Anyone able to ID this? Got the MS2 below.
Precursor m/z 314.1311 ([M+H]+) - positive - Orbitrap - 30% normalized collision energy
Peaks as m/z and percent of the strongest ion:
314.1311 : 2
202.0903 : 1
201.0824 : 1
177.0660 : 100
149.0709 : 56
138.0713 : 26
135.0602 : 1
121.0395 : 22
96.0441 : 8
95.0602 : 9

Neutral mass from [M+H]+: 314.1311 - 1.0073 = 313.1238 Da.
Formula: C17H16FN3O2, +3.7 ppm, RDBE 11 (one of 18 candidates at 5 ppm).
The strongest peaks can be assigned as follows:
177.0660 C9H9N2O2+, loss of C8H8FN
149.0709 C8H9N2O+, loss of C9H8FNO
138.0713 C8H9FN+, loss of C9H8N2O2
121.0395 C6H5N2O+, loss of C11H12FNO
96.0441 C5H6NO+, loss of C12H11FN2O
95.0602 C5H7N2+, loss of C12H10FNO2
Annotation: CN1C(=O)CC(C(=O)Nc2ccncc2)C1c1ccc(F)cc1, C17H16FN3O2
